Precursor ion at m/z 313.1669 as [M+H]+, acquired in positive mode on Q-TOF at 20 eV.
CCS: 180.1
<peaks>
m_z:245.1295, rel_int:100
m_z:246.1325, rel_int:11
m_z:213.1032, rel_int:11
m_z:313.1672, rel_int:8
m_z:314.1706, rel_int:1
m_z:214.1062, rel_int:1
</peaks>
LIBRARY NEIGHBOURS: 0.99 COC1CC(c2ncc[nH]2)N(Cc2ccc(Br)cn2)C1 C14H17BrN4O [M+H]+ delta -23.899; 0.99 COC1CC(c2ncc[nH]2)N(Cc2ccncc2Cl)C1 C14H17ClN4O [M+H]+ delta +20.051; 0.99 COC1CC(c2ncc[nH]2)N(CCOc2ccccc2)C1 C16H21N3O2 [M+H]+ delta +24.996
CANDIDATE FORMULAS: C17H20N4O2 (+3.2 ppm), C11H22F2N4O4 (-4.1 ppm), C9H25ClN8S (-4.9 ppm), C13H26ClFN2O3 (-6.3 ppm); 31 CHNOPSFCl formulas within 10 ppm
FORMULA: C17H20N4O2
SMILES: COC1CC(c2ncc[nH]2)N(CCOc2ccc(C#N)cc2)C1
